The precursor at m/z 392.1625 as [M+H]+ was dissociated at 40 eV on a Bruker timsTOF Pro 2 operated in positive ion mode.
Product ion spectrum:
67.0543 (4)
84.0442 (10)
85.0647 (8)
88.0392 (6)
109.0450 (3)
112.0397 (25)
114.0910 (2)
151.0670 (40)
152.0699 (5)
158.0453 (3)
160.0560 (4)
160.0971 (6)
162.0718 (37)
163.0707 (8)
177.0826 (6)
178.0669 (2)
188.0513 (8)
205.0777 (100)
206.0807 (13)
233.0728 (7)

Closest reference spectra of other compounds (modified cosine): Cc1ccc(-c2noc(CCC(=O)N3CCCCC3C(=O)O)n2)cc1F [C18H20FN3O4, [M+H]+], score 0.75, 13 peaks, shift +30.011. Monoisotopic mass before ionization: 391.1543. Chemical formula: C19H22FN3O5. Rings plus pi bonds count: 10. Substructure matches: carboxylic acid, amide, benzene ring, aryl fluoride. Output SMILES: Cc1ccc(-c2noc(CCC(=O)N(CC(=O)O)C3CCOCC3)n2)cc1F.
